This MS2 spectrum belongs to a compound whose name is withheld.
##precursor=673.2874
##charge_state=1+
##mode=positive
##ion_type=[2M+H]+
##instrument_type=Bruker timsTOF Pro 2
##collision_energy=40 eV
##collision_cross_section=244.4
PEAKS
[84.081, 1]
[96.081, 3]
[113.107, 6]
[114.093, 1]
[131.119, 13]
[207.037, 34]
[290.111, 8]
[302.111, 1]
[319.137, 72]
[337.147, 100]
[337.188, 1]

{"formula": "C16H18F2N4O2", "rdbe": "9", "groups": "amide, alcohol, primary amine, benzene ring, piperidine, pyrazole, aryl fluoride", "smiles": "NCC1(O)CCN(C(=O)c2c[nH]nc2-c2c(F)cccc2F)CC1", "name": "4-(aminomethyl)-1-[3-(2,6-difluorophenyl)-1H-pyrazole-4-carbonyl]piperidin-4-ol"}
